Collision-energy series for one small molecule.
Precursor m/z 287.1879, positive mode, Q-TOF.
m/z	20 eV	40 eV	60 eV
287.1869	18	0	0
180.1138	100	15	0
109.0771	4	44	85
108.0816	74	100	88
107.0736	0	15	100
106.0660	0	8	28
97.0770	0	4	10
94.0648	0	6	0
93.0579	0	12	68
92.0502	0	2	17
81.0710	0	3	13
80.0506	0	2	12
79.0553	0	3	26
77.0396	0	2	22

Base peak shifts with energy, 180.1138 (C9H14N3O+) first, then 107.0736 (C7H9N+) at the top of the ramp.
1. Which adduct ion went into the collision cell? [M+H]+
2. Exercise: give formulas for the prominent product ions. 180.1138 C9H14N3O+; 109.0771 C6H9N2+; 108.0816 C7H10N+; 107.0736 C7H9N+; 106.0660 C7H8N+; 97.0770 C5H9N2+; 93.0579 C6H7N+; 92.0502 C6H6N+
3. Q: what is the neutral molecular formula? C16H22N4O
4. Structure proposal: Cc1cncc(CN2CCOCC2c2c(C)n[nH]c2C)c1
